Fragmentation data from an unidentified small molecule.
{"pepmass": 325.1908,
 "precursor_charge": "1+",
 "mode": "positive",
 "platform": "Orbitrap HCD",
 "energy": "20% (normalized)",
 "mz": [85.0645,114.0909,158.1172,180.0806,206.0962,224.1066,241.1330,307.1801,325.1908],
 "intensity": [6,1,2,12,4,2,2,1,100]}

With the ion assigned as [M+H]+, the free molecule has mass 325.1908 - 1.0073 = 324.1835.
How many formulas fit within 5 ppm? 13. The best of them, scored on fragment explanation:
C10H22F2N8O2 +0.4 ppm, 100%
C20H24N2O2 -0.8 ppm, 100%
C11H26FN6O2P -1.1 ppm, 100%
C12H28N4O4S +1.2 ppm, 40%
C13H21FN8O +4.0 ppm, 50%
Parsimony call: C20H24N2O2 (-0.8 ppm, RDBE 10) beats C10H22F2N8O2, which covers the fragments equally but needs more heteroatom kinds.
What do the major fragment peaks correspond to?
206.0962 C15H12N+, loss of C5H13NO2
180.0806 C13H10N+, loss of C7H15NO2
85.0645 C5H9O+, loss of C15H16N2O
Record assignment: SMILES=OC(CNCC1CCCO1)Cn1c2ccccc2c2ccccc21; formula=C20H24N2O2
